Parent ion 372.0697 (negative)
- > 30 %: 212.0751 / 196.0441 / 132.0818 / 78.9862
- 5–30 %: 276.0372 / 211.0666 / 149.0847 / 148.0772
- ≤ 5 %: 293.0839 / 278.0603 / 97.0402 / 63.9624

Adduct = [M-H]-
Candidate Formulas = C10H15F4N7S2 (+0.9 ppm), C14H19N3O5S2 (+1.0 ppm), C9H11F4N7O5 (+3.2 ppm), C16H13FN5O3P (+8.0 ppm), C11H14F3N3O8 (+9.9 ppm); 142 CHNOPSFCl formulas within 10 ppm
Formula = C14H19N3O5S2
Precursor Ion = C14H18N3O5S2-
Smiles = Cc1conc1NS(=O)(=O)c1c(C)cc(C)c(NS(C)(=O)=O)c1C
Instrument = Bruker timsTOF Pro 2
Collision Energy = 40 eV
Ccs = 178.0
